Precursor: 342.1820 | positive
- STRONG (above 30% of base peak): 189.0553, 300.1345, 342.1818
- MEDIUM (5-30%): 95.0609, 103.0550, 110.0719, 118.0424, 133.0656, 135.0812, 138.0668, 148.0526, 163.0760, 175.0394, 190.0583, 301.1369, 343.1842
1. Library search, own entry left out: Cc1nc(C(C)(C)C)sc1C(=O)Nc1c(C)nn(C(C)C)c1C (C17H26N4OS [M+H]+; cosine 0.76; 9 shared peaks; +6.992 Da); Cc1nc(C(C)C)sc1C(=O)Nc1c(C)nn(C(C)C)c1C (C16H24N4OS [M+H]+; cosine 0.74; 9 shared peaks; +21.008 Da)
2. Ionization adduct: [M+H]+
3. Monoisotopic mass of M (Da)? 341.1739
4. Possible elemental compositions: C16H24FN3O4 (-1.1 ppm), C19H23N3O3 (+2.3 ppm), C16H27N3O3S (-7.6 ppm); 41 CHNOPSFCl formulas within 10 ppm
5. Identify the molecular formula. C19H23N3O3
6. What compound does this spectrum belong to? N-[3,5-dimethyl-1-(propan-2-yl)-1H-pyrazol-4-yl]-7-methoxy-3-methyl-1-benzofuran-2-carboxamide
7. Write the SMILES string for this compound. COc1cccc2c(C)c(C(=O)Nc3c(C)nn(C(C)C)c3C)oc12
8. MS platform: Bruker timsTOF Pro 2
9. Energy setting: 20/40/60 eV combined
10. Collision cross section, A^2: 192.9
